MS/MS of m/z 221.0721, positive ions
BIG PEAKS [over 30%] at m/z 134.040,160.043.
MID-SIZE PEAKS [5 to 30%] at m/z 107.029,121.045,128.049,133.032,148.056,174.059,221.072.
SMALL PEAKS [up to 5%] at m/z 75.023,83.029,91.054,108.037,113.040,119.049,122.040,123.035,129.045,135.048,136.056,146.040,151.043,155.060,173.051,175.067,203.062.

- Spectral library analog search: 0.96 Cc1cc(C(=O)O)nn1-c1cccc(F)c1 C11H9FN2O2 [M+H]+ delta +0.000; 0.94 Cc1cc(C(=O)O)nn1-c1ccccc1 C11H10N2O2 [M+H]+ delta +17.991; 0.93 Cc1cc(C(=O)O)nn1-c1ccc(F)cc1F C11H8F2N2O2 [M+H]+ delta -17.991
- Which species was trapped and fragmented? [M+H]+
- What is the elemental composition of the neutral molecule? C11H9FN2O2
- Formula, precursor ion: C11H10FN2O2+
- What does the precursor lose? H2O (water) to 203.062
- Functional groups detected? carboxylic acid, benzene ring, pyrazole, aryl fluoride
- Report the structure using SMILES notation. Cc1cc(C(=O)O)nn1-c1ccc(F)cc1
- Which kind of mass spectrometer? Orbitrap ID-X
- Which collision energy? NCE 60%
